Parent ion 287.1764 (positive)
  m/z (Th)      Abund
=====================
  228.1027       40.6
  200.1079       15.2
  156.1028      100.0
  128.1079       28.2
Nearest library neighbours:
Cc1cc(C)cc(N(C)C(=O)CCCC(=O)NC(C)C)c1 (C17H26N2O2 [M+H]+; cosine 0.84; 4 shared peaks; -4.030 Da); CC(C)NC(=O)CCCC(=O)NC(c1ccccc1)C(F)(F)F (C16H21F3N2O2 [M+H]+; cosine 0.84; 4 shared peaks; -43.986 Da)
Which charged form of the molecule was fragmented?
[M+H]+
Neutral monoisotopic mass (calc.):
286.1681
What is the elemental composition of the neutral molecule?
C17H22N2O2
Assigned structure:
C#Cc1cccc(N(C)C(=O)CCCC(=O)NCCC)c1
Annotated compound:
N'-(3-ethynylphenyl)-N'-methyl-N-propylpentanediamide
Instrument:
Bruker timsTOF Pro 2
Which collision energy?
20 eV
CCS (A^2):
175.2
